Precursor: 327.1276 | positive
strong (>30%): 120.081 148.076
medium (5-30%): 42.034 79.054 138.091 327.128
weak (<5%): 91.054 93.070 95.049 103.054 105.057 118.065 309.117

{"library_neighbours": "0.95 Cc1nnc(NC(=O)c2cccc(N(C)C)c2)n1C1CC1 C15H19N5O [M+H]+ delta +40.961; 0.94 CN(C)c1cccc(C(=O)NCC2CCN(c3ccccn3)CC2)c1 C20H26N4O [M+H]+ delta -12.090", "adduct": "[M+H]+", "neutral_mass": "326.1201", "candidate_formulas": "C17H18N4OS (+0.6 ppm), C14H19FN4O2S (-2.9 ppm), C12H13F3N8 (-3.7 ppm), C14H16F6N2 (-4.4 ppm); 25 CHNOPSFCl formulas within 5 ppm", "formula": "C17H18N4OS", "smiles": "Cc1sc(-c2ccn[nH]2)cc1NC(=O)c1cccc(N(C)C)c1", "name": "3-(DIMETHYLAMINO)-N-[2-METHYL-5-(1H-PYRAZOL-5-YL)THIOPHEN-3-YL]BENZAMIDE", "instrument": "Orbitrap ID-X", "collision_energy": "NCE 20/30/60 merged"}
